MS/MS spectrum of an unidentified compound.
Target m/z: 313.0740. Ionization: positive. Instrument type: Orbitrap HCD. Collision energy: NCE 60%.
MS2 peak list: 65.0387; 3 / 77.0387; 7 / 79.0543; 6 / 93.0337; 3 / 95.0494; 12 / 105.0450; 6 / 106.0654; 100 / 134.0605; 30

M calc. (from [M+H]+): 313.0740 - 1.0073 = 312.0667 Da
How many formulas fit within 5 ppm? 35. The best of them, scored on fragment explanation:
C17H13ClN2O2 +0.5 ppm, 100%
C12H10F2N4O4 -0.9 ppm, 100%
C16H13N2O3P +1.1 ppm, 100%
Coverage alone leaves C17H13ClN2O2 and C12H10F2N4O4 tied. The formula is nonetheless C17H13ClN2O2 (+0.5 ppm, RDBE 12).
The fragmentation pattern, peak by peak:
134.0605 C8H8NO+, loss of C9H6ClNO
106.0654 C7H8N+, loss of C10H6ClNO2
79.0543 C6H7+, loss of C11H7ClN2O2
77.0387 C6H5+, loss of C11H9ClN2O2; phenyl
Structural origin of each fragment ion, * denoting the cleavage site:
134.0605 *C(=O)N(C)c1ccccc1
106.0654 *N(C)c1ccccc1
79.0543 *c1ccccc1
77.0387 *c1ccccc1
Candidate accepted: c1cc(OC(=O)N(C)c2ccccc2)c2ccc(Cl)cc2n1, C17H13ClN2O2.
